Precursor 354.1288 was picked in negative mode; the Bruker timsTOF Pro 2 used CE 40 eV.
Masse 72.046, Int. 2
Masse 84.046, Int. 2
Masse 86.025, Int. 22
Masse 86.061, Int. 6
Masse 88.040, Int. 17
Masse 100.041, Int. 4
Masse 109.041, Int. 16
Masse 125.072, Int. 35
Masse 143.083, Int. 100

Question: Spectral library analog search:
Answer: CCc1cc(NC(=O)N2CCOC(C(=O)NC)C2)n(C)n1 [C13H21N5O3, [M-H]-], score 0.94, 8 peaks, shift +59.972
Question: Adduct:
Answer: [M+HCOO]-
Question: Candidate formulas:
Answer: C12H18F3N3O3 (+1.8 ppm), C9H19F4N3O4 (-1.8 ppm), C8H17F2N9S (+3.3 ppm), C7H19ClF3N7O (+4.6 ppm), C10H15F4N7 (-6.2 ppm); 33 CHNOPSFCl formulas within 10 ppm
Question: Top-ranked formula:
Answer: C12H18F3N3O3
Question: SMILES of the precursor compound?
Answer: CNC(=O)C1CN(C(=O)NCC2(C(F)(F)F)CC2)CCO1
Question: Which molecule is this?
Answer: N2-methyl-N4-{[1-(trifluoromethyl)cyclopropyl]methyl}morpholine-2,4-dicarboxamide
